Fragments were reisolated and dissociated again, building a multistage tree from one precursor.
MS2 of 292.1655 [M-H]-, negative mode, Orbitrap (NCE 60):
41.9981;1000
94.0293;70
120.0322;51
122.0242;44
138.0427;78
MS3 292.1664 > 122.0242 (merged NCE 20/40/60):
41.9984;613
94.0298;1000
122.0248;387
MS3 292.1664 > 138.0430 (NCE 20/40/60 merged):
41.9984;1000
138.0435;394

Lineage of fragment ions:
C15H22N3O3- -(C9H18N2O)-> C6H4NO2-
C15H22N3O3- -(C9H16NO)-> C6H6N2O2-
{"formula": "C15H23N3O3", "smiles": "Cc1[nH]c(=O)[nH]c(=O)c1CC(=O)N1CC(C)CCCC1C"}
